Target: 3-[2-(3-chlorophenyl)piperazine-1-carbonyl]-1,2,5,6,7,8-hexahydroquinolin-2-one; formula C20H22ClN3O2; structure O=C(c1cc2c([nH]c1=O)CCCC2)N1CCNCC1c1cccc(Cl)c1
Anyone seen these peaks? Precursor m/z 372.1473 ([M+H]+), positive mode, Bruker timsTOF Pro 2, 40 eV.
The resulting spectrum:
# large (>30%)
176.071 [C10H10NO2+], 219.113 [C12H15N2O2+]
# medium (5-30%)
175.087 [C10H11N2O+], 180.058 [C10H11ClN+]
# small (<5%)
197.085 [C10H14ClN2+]
